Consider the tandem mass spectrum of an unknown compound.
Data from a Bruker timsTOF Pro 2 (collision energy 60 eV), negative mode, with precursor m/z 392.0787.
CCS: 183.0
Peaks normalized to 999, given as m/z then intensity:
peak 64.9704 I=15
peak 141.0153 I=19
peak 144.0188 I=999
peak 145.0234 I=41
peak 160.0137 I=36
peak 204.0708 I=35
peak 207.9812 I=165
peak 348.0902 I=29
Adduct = [M-H]-
Formula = C16H18F3NO5S
Groups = carboxylic acid, sulfonamide, benzene ring, pyrrolidine, trifluoromethyl
Smiles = C1COCCC12CCN(S(=O)(=O)c1ccc(C(=O)O)c(C(F)(F)F)c1)C2
